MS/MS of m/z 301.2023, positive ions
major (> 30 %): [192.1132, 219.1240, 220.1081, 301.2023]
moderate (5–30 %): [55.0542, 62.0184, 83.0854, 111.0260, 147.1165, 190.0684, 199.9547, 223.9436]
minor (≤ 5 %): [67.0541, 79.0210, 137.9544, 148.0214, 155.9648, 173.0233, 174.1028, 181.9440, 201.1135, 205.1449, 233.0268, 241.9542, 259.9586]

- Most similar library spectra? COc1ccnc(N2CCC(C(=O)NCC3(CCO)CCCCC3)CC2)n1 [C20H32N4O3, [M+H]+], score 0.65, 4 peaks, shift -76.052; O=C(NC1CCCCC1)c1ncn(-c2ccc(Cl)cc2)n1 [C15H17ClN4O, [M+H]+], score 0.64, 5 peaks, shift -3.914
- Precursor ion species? [M+H]+
- So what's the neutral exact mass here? 300.1950
- Formula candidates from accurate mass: C17H24N4O (0.0 ppm), C17H32S2 (+1.6 ppm), C14H25FN4O2 (-3.8 ppm), C12H24F4N4 (+4.4 ppm), C16H28O5 (+4.5 ppm); 6 CHNOPSFCl formulas within 5 ppm
- Write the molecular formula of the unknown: C17H24N4O
- What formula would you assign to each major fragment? 219.1240 C11H15N4O+, 83.0854 C6H11+, 55.0542 C4H7+
- What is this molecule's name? 7-TERT-BUTYL-N-CYCLOHEXYLPYRAZOLO[1,5-A]PYRIMIDINE-5-CARBOXAMIDE
- Any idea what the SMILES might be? CC(C)(C)c1cc(C(=O)NC2CCCCC2)nc2ccnn12
- MS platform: Orbitrap ID-X
- Which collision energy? merged NCE 20/45/60
